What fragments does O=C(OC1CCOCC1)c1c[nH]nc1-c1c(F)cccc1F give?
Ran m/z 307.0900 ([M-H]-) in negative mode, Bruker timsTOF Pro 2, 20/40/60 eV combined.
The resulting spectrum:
-----
	307.0903 → 100
	179.0431 → 57
	223.0329 → 17
	203.0266 → 13
	151.0370 → 6
	150.0287 → 3
	65.9993 → 2
-----
Ion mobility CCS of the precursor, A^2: 167.4
